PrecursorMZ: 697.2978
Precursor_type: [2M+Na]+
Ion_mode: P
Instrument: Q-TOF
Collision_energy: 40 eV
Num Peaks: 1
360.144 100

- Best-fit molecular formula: C18H19N5O2
- Assigned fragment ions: 360.144 C18H19N5NaO2+
- What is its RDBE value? 12
